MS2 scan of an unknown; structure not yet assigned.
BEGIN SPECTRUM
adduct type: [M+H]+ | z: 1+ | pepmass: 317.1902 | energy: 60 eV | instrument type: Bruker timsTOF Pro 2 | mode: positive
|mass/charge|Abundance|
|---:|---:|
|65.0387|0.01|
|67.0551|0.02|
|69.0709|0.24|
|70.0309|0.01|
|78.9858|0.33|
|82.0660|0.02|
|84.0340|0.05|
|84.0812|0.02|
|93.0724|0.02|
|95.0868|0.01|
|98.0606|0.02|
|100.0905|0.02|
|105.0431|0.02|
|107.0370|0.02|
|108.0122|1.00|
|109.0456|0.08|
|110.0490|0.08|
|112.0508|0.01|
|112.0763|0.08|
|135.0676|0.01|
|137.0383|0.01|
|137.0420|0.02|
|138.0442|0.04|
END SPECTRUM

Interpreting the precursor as [M+H]+ gives M = 317.1902 - 1.0073, i.e. 316.1829 Da.
How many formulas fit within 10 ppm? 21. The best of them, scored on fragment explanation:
C13H22F2N6O +1.9 ppm, 82%
C15H28N2O3S +2.7 ppm, 100%
C11H27F2N4O2P -3.3 ppm, 84%
C8H25FN8O2S +7.6 ppm, 84%
Unlike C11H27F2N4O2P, C15H28N2O3S can explain m/z 70.0309, namely as C3H4NO+.
Most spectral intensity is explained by C15H28N2O3S; it sits at +2.7 ppm with RDBE 3.
MS2 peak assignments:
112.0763 C6H10NO+, loss of C9H19NO2S
108.0122 C2H6NO2S+, loss of C13H23NO
78.9858 CH3O2S+, loss of C14H26N2O
69.0709 C5H9+, loss of C10H20N2O3S
Fragment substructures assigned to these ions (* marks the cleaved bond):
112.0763 *CCC(=O)N(*)C1CC1
108.0122 *CNS(C)(=O)=O
78.9858 *S(C)(=O)=O
Solution: N-cyclopropyl-N-(4-ethylcyclohexyl)-3-methanesulfonamidopropanamide (C15H28N2O3S), SMILES C1CC(CC)CCC1N(C(=O)CCNS(C)(=O)=O)C1CC1.
